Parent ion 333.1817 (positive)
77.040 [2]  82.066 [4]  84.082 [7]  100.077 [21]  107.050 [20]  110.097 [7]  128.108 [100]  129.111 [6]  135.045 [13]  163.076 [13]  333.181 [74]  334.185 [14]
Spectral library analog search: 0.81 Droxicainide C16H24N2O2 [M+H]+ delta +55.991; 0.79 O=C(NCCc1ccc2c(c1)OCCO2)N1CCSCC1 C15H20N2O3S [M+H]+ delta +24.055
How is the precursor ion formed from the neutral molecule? [M+H]+
Candidate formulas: C18H30ClFS (+1.0 ppm), C18H24N2O4 (+2.5 ppm), C16H29O5P (-2.5 ppm); 36 CHNOPSFCl formulas within 10 ppm
Which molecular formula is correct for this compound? C18H24N2O4
Characteristic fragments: 100.077 = methylene-morpholinium; 77.040 = phenyl
Any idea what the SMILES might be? CCOC(=O)c1ccc(CNC(=O)N2CCOC3(CCC3)C2)cc1
MS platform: Bruker timsTOF Pro 2
Energy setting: 20/40/60 eV combined
Collision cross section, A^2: 187.1
